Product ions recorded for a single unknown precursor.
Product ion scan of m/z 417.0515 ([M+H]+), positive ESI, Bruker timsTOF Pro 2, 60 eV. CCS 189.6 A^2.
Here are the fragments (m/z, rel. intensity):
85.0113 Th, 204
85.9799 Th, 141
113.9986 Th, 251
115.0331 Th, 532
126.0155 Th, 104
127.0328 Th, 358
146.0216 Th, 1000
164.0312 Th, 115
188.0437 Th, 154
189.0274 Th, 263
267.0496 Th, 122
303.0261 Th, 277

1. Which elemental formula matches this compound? C15H12ClF3N6OS
2. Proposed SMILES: Nc1nc(CCNc2cnn(-c3ccc(C(F)(F)F)cn3)c(=O)c2Cl)cs1
